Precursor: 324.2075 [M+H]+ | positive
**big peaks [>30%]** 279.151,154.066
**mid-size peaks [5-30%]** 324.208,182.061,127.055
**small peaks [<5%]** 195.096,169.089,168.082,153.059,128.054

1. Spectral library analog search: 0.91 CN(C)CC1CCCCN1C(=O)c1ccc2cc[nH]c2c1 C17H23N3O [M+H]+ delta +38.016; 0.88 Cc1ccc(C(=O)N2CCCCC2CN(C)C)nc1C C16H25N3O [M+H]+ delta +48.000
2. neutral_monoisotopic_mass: 323.1998
3. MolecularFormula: C20H25N3O
4. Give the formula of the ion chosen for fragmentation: C20H26N3O+
5. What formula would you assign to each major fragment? 279.151 C18H19N2O+; 182.061 C12H8NO+; 154.066 C11H8N+
6. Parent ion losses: C2H7N (dimethylamine or ethylamine) to 279.151
7. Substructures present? amide; tertiary amine; benzene ring; pyridine; piperidine
8. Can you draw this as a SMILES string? C1CCCC(CN(C)C)N1C(=O)c1cncc(-c2ccccc2)c1
9. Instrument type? Bruker timsTOF Pro 2
10. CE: stepped 20/40/60 eV
11. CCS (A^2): 186.6
